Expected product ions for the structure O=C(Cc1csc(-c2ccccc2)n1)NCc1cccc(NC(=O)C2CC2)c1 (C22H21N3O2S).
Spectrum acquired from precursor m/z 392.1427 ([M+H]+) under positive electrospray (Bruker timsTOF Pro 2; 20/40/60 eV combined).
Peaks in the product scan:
+++, over 30%	174.038, 174.092, 392.143
++, 5 to 30%	91.055, 104.050, 106.065, 129.070, 130.066, 131.073, 132.045, 132.081, 146.061, 146.097, 202.033, 306.107, 324.117, 347.122, 374.133
+, up to 5%	70.996, 117.059
CCS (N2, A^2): 187.1
